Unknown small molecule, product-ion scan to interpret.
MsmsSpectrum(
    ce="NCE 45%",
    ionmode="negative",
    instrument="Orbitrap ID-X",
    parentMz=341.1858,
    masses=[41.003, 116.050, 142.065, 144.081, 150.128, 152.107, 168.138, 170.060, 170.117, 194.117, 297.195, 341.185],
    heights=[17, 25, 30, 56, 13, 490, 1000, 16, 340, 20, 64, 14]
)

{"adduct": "[M-H]-", "formula": "C20H26N2O3", "smiles": "O=C(O)CC1(CNC(=O)CCc2c[nH]c3ccccc23)CCCCC1", "name": "[1-({[3-(1H-indol-3-yl)propanoyl]amino}methyl)cyclohexyl]acetic acid"}
